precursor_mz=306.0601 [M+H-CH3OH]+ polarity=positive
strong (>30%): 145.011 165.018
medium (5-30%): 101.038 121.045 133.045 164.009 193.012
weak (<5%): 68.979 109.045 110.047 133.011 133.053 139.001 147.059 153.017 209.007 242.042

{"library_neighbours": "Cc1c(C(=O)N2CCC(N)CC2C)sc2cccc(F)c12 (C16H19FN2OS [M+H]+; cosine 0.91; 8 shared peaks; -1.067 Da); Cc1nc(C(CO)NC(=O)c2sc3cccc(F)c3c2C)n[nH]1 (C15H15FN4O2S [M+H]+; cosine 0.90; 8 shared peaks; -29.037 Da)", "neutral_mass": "337.0784", "formula": "C16H16FNO4S", "precursor_ion": "C15H13FNO3S+", "diagnostic_ions": "109.045 = fluorobenzyl", "rdbe": "9", "smiles": "s1c(C(=O)N2CCCC2C(=O)O)c(COC)c2c(F)cccc12", "instrument": "Bruker timsTOF Pro 2", "collision_energy": "60 eV", "ccs": "161.3"}
